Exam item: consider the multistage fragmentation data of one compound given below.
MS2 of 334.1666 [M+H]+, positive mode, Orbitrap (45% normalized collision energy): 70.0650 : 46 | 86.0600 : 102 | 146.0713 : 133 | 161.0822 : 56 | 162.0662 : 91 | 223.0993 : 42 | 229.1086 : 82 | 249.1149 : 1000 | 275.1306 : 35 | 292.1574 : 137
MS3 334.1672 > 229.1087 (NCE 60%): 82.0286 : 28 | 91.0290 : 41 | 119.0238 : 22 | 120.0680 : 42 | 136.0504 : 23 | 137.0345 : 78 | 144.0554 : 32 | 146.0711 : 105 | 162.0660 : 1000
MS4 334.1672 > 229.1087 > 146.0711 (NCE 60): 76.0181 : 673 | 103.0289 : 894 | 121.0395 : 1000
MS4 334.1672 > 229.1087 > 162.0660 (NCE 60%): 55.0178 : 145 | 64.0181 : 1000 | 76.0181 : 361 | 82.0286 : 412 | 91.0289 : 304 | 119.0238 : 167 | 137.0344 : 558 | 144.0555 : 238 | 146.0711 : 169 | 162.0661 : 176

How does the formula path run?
C16H21FN5O2+ -(C4H8FNO)-> C12H13N4O+ -(C4H5NO)-> C8H8N3+
Formula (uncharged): C16H20FN5O2. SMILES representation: CC(=O)N1CCN(c2cc(-c3noc(C(C)(C)F)n3)ccn2)CC1.
